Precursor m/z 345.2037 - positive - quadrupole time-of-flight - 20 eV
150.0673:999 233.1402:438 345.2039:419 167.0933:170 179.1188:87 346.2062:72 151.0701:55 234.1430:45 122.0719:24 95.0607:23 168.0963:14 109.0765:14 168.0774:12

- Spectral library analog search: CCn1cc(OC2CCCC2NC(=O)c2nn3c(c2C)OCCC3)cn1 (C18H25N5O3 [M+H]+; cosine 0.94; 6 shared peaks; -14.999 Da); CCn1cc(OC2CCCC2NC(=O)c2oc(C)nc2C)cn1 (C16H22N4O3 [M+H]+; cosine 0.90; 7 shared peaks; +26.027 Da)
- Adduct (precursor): [M+H]+
- Suggest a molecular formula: C17H24N6O2
- Suggested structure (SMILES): CC(C)c1nc(C2(NC(=O)c3cnc(N(C)C)cn3)CCCC2)no1
